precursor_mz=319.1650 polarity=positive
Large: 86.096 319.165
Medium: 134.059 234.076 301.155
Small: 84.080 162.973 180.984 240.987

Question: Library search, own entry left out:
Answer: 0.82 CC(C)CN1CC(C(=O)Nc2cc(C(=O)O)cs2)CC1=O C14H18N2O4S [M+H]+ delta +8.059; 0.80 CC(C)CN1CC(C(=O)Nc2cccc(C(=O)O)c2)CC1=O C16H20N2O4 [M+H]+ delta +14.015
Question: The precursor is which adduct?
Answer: [M+H]+
Question: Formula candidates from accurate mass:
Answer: C17H22N2O4 (-0.7 ppm), C9H24ClFN6O3 (-1.6 ppm), C10H22N8O2S (-2.9 ppm), C14H23FN2O5 (-4.3 ppm); 20 CHNOPSFCl formulas within 5 ppm
Question: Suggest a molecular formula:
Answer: C17H22N2O4
Question: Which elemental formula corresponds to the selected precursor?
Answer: C17H23N2O4+
Question: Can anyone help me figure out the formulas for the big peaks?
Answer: 301.155 C17H21N2O3+, 134.059 C8H8NO+, 86.096 C5H12N+
Question: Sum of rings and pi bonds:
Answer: 8
Question: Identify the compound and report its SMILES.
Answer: Cc1ccc(NC(=O)C2CC(=O)N(CC(C)C)C2)cc1C(=O)O
Question: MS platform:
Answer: Orbitrap ID-X
Question: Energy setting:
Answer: NCE 15
